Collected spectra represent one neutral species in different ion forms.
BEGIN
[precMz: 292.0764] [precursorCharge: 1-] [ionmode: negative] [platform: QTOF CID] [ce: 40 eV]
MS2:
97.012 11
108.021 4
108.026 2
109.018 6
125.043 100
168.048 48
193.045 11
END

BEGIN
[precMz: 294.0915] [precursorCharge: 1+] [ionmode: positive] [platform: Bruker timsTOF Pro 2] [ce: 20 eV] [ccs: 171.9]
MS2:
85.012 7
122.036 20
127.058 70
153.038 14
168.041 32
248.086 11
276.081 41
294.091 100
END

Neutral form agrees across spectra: 293.0837 from 292.0764 as [M-H]-; 293.0842 from 294.0915 as [M+H]+.
Predicted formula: C13H15N3O3S. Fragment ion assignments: from the [M-H]- precursor, 168.048 C8H10NOS-; 125.043 C7H9S-; 109.018 C5H3NO2-; 108.021 C4H2N3O-; 97.012 C5H5S-. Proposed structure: CCCc1ccc(C(=O)Nc2ccn(CC(=O)O)n2)s1.
